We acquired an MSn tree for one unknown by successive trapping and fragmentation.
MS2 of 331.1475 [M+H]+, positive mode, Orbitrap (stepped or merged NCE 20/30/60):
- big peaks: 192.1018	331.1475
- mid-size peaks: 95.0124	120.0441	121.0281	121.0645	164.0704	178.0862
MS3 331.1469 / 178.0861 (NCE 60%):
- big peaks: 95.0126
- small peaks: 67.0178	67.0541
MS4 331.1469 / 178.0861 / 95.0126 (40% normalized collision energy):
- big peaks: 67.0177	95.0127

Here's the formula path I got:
C18H23N2O2S+, minus C8H11NS gives C10H12NO2+
{"formula": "C18H22N2O2S", "smiles": "CCOc1ccccc1C(=O)NCCN1CCc2sccc2C1"}
